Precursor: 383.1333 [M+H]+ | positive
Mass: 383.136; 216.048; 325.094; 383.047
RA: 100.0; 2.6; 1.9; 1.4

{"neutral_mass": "382.1264", "formula": "C20H19FN4OS", "smiles": "COCCn1c(SCc2ccccc2F)nnc1-c1c[nH]c2ccccc12", "instrument": "Orbitrap ID-X", "collision_energy": "NCE 20"}
